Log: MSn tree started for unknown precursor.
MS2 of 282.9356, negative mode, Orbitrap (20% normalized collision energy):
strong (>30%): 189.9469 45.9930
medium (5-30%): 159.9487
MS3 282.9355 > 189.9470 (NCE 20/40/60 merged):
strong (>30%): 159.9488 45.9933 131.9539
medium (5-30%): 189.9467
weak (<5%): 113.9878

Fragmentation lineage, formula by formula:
C7H5Cl2N2O4S- -(CH3NO2S)-> C6H2Cl2NO2-
Question: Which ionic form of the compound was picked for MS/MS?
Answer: [M-H]-
Question: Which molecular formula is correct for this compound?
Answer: C7H6Cl2N2O4S
Question: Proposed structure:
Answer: CNS(=O)(=O)c1c(Cl)cc(Cl)cc1[N+](=O)[O-]
